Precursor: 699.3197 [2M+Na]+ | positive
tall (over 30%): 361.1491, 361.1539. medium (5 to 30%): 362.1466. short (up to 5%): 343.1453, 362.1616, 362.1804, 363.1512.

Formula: C17H23FN2O4
Fragments: 361.1539 C17H23FN2NaO4+
Instrument: Bruker timsTOF Pro 2
Collision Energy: 60 eV
Ccs: 243.8
